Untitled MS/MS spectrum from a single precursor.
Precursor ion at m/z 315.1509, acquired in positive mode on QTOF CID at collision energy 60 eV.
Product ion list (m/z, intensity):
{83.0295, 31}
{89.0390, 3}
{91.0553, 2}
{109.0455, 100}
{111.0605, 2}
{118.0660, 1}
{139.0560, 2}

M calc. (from [M+H]+): 315.1509 - 1.0073 = 314.1436 Da
formula_candidates=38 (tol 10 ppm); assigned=C18H19FN2O2; error=+1.8 ppm; rdbe=10
Explained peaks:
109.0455 C7H6F+, loss of C11H14N2O2; fluorobenzyl
89.0390 C7H5+, loss of C11H15FN2O2
83.0295 C5H4F+, loss of C13H16N2O2
Solution: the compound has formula C18H19FN2O2 and SMILES COc1ccc(F)cc1CNCC1CC(=O)Nc2ccccc21.
